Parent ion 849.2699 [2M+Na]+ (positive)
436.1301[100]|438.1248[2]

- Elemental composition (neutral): C21H23N3O4S
- Formula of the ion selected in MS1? C42H46N6NaO8S2+
- Instrument: Bruker timsTOF Pro 2
- Which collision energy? 20 eV
- CCS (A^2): 288.0
